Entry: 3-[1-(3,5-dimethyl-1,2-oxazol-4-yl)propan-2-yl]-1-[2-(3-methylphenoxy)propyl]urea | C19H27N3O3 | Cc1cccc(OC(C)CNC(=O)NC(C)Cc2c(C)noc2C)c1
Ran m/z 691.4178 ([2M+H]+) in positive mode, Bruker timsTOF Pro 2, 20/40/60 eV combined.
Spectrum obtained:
**major (> 30 %)** 346.2123
**moderate (5–30 %)** 238.1558
**minor (≤ 5 %)** 181.0981 138.0931 155.1155
CCS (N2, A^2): 259.6
